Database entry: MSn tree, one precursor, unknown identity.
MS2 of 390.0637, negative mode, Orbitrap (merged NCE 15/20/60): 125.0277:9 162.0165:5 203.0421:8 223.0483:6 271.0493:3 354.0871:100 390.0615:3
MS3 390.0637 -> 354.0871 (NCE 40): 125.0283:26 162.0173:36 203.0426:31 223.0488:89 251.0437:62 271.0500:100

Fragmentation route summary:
C16H13ClF4N3O2- -(ClH)-> C16H12F4N3O2-
Question: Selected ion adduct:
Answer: [M+Cl]-
Question: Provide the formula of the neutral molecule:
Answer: C16H13F4N3O2
Question: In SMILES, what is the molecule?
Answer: NC1(C(=O)Nc2ccc(Oc3ccc(C(F)(F)F)cn3)c(F)c2)CC1
